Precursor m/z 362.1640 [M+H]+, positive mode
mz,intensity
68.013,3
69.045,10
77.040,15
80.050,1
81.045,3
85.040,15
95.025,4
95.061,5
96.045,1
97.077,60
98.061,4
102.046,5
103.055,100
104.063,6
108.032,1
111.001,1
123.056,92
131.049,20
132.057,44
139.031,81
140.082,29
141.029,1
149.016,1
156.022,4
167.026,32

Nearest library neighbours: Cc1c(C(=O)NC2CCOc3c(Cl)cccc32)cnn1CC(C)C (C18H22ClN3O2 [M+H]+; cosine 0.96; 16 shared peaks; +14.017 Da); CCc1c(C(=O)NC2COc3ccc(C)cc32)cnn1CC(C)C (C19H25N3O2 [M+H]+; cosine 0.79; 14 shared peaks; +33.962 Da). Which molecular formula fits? C19H24ClN3O2. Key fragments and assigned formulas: 167.026 C9H8ClO+; 139.031 C8H8Cl+; 123.056 C6H7N2O+; 103.055 C8H7+; 97.077 C5H9N2+. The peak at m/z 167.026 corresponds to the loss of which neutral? C10H17N3O. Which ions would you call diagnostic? 77.040 = phenyl. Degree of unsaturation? 9. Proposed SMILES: CCc1c(C(=O)NC2CCOc3c(Cl)cccc32)cnn1CC(C)C. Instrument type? Bruker timsTOF Pro 2. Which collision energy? 60 eV. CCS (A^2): 196.4.
